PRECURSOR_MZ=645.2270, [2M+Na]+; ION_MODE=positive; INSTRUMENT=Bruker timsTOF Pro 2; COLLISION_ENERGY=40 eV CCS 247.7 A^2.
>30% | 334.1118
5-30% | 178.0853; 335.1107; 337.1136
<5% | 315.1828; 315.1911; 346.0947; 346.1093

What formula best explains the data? C15H21NO4S
Give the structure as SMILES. Cc1cc(C(=O)N(CCC(=O)O)CC2CCCO2)c(C)s1
So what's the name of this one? 3-[1-(2,5-dimethylthiophen-3-yl)-N-[(oxolan-2-yl)methyl]formamido]propanoic acid
